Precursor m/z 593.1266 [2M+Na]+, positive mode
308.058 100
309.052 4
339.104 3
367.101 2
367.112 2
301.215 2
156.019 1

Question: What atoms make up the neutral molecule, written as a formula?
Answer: C13H11N5OS
Question: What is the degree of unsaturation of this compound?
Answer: 11
Question: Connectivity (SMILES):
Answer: O=C(NCc1nccs1)c1ncn(-c2ccccc2)n1
Question: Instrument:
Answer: Bruker timsTOF Pro 2
Question: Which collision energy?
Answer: 60 eV
Question: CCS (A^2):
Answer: 247.4
